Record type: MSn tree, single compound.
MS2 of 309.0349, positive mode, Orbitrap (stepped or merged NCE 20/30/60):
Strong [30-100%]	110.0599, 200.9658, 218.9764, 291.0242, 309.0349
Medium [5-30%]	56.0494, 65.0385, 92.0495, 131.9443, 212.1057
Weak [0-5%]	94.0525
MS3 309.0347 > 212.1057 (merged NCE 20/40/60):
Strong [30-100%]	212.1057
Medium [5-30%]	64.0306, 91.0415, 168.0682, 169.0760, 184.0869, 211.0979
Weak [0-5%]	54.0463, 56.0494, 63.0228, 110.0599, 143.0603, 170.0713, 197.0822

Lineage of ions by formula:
C12H14BrN4O+ -(BrH2O)-> C12H12N4+
1. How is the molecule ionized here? [M+H]+
2. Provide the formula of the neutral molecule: C12H13BrN4O
3. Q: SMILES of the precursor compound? Cc1c(Br)c(C(=O)NCc2ccccn2)nn1C
